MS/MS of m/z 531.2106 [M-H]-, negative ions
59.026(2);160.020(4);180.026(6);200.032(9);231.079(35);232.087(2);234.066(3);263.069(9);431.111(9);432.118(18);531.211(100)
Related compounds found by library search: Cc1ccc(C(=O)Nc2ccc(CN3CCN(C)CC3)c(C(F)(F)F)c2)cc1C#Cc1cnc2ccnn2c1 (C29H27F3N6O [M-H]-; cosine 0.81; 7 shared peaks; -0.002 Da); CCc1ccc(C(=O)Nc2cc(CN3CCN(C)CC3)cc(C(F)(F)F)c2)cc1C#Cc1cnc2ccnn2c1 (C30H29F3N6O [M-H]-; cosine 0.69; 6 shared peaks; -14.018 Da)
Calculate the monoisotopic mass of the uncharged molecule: 532.2198
Which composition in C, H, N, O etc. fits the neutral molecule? C29H27F3N6O
Fragmentation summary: 180.026 C9H4F2NO-
What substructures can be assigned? amide, tertiary amine, benzene ring, pyridine, piperazine, pyrazole, trifluoromethyl
Enter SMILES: c1cc(C(=O)Nc2ccc(CN3CCN(C)CC3)c(C(F)(F)F)c2)cc(C#Cc2cnc3[nH]ncc3c2)c1C
Instrument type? Orbitrap ID-X
Energy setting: NCE 20/45/60 merged
